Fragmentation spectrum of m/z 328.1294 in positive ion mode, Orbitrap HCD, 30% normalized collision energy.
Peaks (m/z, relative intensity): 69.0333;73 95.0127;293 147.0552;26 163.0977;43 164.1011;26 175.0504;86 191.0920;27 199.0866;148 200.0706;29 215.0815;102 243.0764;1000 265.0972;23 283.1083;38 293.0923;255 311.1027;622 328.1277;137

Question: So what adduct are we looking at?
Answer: [M+NH4]+
Question: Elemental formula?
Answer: C17H14N2O4
Question: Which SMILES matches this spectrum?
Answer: Cc1ccc(NC(=O)c2ccco2)cc1NC(=O)c1ccco1
